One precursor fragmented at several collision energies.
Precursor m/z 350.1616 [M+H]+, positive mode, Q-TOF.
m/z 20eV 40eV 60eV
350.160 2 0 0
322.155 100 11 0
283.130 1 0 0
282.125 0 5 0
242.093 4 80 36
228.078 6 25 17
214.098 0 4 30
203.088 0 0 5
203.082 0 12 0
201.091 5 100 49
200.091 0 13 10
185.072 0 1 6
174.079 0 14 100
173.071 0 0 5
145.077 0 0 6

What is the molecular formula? C19H19N5O2. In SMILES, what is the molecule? C#CCCC1(CCC(=O)Nc2ccc3nc4n(c(=O)c3c2)CCC4)N=N1.
